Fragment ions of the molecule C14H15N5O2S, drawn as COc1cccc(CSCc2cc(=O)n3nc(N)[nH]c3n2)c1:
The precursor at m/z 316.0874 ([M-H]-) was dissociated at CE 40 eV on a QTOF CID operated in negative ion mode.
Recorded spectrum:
(195.0220 6) (194.0147 6) (179.0035 6) (164.0583 100) (163.0500 6) (149.0340 2) (137.0468 6) (124.0518 7) (123.0440 2) (122.0476 8) (122.0360 4) (109.0408 6) (82.0046 4) (81.0456 2)
Ion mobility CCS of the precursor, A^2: 171.4
